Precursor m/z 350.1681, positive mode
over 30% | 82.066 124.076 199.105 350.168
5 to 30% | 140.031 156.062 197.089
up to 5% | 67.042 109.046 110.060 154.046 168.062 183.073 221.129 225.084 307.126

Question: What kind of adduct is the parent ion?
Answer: [M+H]+
Question: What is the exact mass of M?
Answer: 349.1602
Question: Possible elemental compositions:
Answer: C18H21F2N3O2 (+1.8 ppm), C15H28ClN3O2S (+5.0 ppm), C21H20FN3O (+5.1 ppm), C13H27F3NO4P (-6.2 ppm), C13H19F4N7 (-8.5 ppm); 53 CHNOPSFCl formulas within 10 ppm
Question: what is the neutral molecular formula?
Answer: C18H21F2N3O2
Question: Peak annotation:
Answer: 199.105 C10H13F2N2+, 197.089 C10H11F2N2+, 156.062 C8H8F2N+, 124.076 C7H10NO+, 82.066 C5H8N+
Question: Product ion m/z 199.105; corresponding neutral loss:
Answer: C8H9NO2
Question: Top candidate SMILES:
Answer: Cc1noc(C)c1C(C)C(=O)N1CCN(c2cc(F)ccc2F)CC1
Question: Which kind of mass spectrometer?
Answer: Bruker timsTOF Pro 2
Question: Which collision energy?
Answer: 20/40/60 eV combined
Question: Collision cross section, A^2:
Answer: 188.8
